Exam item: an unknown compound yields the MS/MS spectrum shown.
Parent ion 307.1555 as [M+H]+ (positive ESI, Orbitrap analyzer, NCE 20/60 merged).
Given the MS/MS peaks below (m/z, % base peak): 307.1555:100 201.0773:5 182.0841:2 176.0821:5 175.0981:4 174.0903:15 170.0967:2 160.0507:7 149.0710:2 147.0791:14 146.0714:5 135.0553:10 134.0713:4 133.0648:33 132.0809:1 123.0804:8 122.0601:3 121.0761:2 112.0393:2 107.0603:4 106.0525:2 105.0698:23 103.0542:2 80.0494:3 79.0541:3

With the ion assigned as [M+H]+, the free molecule has mass 307.1555 - 1.0073 = 306.1482.
5 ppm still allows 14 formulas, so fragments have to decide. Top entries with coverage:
C18H18N4O +0.5 ppm, 99%
C8H16F2N10O +1.8 ppm, 91%
C15H19FN4O2 -3.2 ppm, 100%
C16H23N2O2P -4.9 ppm, 64%
Equal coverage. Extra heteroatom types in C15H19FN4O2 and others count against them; C18H18N4O stands (+0.5 ppm, RDBE 12).
Reading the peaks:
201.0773 C10H9N4O+, loss of C8H10
175.0981 C9H11N4+, loss of C9H8O
146.0714 C8H8N3+, loss of C10H11NO
133.0648 C9H9O+, loss of C9H10N4
105.0698 C8H9+, loss of C10H10N4O
Proposed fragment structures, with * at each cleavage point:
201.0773 *C(=O)Nc1ccc(-n2ccnc2C)nc1
175.0981 *Nc1ccc(-n2ccnc2C)nc1
146.0714 *c1ccc(-n2ccnc2*)nc1
133.0648 *C(=O)c1cc(C)ccc1C
Structure: Cc1ccc(C)c(C(=O)Nc2ccc(-n3ccnc3C)nc2)c1 (C18H18N4O).
